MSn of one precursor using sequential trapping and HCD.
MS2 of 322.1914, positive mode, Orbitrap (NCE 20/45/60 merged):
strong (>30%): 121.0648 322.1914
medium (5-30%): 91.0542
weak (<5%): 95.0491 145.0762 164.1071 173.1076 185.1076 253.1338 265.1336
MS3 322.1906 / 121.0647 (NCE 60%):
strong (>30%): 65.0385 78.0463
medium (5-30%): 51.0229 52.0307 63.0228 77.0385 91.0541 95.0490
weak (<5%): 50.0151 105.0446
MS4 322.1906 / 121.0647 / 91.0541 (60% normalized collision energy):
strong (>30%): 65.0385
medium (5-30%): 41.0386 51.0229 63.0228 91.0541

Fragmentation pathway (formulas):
C20H24N3O+, minus C12H15N3 gives C8H9O+, minus CH2O gives C7H7+
ADDUCT: [M+H]+
FORMULA: C20H23N3O
SMILES: COc1ccc(CN2CCCC(c3nc4ccccc4[nH]3)C2)cc1
